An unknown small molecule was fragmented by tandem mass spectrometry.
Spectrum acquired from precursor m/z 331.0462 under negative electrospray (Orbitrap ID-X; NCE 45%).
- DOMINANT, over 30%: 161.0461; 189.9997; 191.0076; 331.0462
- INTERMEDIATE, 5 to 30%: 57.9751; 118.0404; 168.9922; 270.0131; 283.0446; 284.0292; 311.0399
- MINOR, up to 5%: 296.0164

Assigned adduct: [M-H]-. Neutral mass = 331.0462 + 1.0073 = 332.0535 Da.
Candidate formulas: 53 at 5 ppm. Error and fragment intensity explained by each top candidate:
C13H12F3N2O3P -0.9 ppm, 95%
C15H10F2N4OS -2.6 ppm, 100%
C7H12ClF3N8S -3.5 ppm, 98%
Fragments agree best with C15H10F2N4OS, which has 12 rings plus double bonds and a -2.6 ppm error.
Fragment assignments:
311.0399 C15H8FN4OS-, loss of hydrogen fluoride (FH)
296.0164 C14H5FN4OS-, loss of CH4F
284.0292 C14H7FN3OS-, loss of CH2FN
191.0076 C9H4FN2S-, loss of C6H5FN2O
189.9997 C9H3FN2S-, loss of C6H6FN2O
118.0404 C6H4N3-, loss of C9H5F2NOS
Verdict: Cc1cncc(C(=O)Nc2nc(-c3ccc(F)cc3F)cs2)n1 (formula C15H10F2N4OS).
